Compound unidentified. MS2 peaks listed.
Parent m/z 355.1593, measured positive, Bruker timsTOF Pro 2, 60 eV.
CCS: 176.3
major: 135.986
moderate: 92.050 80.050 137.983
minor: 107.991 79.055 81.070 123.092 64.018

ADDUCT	[M+H]+
FORMULA	C19H22N4OS
SMILES	CN(Cc1ccccn1)C1CCCN(C(=O)c2sccc2C#N)CC1
